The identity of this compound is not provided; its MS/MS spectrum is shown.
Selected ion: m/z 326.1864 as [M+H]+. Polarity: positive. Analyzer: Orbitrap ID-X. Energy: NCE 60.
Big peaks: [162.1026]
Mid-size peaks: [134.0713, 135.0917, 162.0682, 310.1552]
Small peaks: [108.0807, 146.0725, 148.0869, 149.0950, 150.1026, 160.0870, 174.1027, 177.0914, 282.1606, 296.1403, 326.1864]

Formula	C19H23N3O2
Groups	methoxy, aniline nitrogen, benzene ring, pyrimidine
Smiles	COc1cc2c(cc1OC)CN(c1ncnc3c1CCCC3)CC2
Name	4-(6,7-dimethoxy-1,2,3,4-tetrahydroisoquinolin-2-yl)-5,6,7,8-tetrahydroquinazoline
